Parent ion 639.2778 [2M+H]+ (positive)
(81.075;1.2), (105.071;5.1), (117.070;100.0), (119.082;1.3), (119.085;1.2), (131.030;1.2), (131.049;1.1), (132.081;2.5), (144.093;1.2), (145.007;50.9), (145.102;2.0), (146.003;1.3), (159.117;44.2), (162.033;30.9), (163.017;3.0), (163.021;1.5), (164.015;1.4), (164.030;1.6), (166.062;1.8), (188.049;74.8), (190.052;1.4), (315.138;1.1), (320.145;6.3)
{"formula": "C16H21N3O2S", "fragments": "188.049 C6H10N3O2S+; 145.007 C4H5N2O2S+; 117.070 C9H9+", "rdbe": "8", "groups": "sulfonamide, benzene ring, pyrrolidine, imidazole", "name": "4-[(2,5-dimethyl-3-phenylpyrrolidin-1-yl)sulfonyl]-1-methyl-1H-imidazole", "smiles": "CC1CC(c2ccccc2)C(C)N1S(=O)(=O)c1cn(C)cn1", "instrument": "Bruker timsTOF Pro 2", "collision_energy": "60 eV", "ccs": "242.3"}
